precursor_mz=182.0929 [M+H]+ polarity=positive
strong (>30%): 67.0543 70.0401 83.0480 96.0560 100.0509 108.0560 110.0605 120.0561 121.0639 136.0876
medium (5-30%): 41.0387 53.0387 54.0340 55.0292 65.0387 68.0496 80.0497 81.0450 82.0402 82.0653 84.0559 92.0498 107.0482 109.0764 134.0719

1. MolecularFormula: C8H11N3O2
2. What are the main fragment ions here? 136.0876 C7H10N3+; 120.0561 C6H6N3+; 109.0764 C6H9N2+; 108.0560 C5H6N3+; 96.0560 C4H6N3+; 83.0480 C3H5N3+; 70.0401 C2H4N3+; 67.0543 C5H7+
3. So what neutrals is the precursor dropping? CH2O2 (formic acid (or H2O + CO)) to 136.0876
4. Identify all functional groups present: carboxylic acid
5. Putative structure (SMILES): O=C(O)C1CCc2nncn2CC1
6. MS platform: Orbitrap ID-X
7. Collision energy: NCE 60%
